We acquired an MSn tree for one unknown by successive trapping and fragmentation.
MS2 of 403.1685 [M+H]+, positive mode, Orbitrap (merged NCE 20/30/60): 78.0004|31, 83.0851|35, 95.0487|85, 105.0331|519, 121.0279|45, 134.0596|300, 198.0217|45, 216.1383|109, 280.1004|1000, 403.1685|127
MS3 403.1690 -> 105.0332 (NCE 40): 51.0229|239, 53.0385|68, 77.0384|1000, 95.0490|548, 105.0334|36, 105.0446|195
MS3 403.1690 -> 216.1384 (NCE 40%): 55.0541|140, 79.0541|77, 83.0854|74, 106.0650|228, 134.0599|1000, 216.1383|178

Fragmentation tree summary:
C21H27N2O4S+ -(C14H22N2O3S)-> C7H5O+
Formula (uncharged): C21H26N2O4S
Deduced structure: COc1ccccc1NC(=O)c1ccc(S(=O)(=O)N(C)C2CCCCC2)cc1
